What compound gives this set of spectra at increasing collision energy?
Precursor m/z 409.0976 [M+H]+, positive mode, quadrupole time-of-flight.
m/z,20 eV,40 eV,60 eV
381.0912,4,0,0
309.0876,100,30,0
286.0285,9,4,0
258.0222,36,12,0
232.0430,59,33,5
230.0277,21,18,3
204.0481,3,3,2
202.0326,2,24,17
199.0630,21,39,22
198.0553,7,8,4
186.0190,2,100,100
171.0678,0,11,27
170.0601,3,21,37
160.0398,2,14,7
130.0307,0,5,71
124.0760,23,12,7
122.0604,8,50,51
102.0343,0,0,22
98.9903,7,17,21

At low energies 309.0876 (C17H13N2O4+) dominates the spectrum; 186.0190 (C10H4NO3+) does so at high energies.
{"fragments": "309.0876 C17H13N2O4+; 186.0190 C10H4NO3+; 160.0398 C9H6NO2+; 124.0760 C7H10NO+; 122.0604 C7H8NO+; 102.0343 C7H4N+", "formula": "C20H16N4O4S", "smiles": "COc1ccc(NC(=O)c2oc3ccccc3c2NC(=O)c2snnc2C)cc1"}
